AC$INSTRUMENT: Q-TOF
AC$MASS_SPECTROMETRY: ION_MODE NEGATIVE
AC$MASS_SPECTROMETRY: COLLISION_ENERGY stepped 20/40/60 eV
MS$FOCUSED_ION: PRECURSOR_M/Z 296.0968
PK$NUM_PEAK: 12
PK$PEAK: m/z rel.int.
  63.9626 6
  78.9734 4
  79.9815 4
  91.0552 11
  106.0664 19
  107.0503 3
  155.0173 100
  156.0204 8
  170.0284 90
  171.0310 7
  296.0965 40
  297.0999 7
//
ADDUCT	[M-H]-
NEUTRAL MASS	297.1035
FRAGMENTS	170.0284 C7H8NO2S-, 155.0173 C7H7O2S-, 107.0503 C7H7O-, 106.0664 C7H8N-, 91.0552 C7H7-, 79.9815 H2NO2S-, 78.9734 HNO2S-, 63.9626 O2S-
FORMULA	C14H19NO4S
SMILES	Cc1ccc(S(=O)(=O)NC2(C(=O)O)CCCCC2)cc1
